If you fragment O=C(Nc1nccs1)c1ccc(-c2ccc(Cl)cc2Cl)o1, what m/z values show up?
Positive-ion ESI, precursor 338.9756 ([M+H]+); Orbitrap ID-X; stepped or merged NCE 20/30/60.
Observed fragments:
# above 30% of base peak
182.9761 [C9H5Cl2+]	238.9659 [C11H5Cl2O2+]	338.9748 [C14H9Cl2N2O2S+]
# 5-30%
320.9648 [C14H7Cl2N2OS+]
# below 5%
126.9957 [C4H3N2OS+]	178.0177 [C10H7ClO+]	212.9866 [C10H7Cl2O+]
